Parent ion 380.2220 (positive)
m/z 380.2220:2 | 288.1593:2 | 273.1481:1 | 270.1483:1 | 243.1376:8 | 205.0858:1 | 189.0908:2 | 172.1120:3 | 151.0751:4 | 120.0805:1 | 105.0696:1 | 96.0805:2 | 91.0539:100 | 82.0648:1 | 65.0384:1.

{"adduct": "[M+H]+", "formula": "C24H29NO3", "fragments": "243.1376 C16H19O2+; 151.0751 C9H11O2+; 91.0539 C7H7+", "rdbe": "11", "smiles": "COc1cc2c(cc1OC)C(=O)C(CC1CCN(Cc3ccccc3)CC1)C2", "name": "donepezil", "instrument": "Orbitrap ID-X", "collision_energy": "45% (normalized)"}
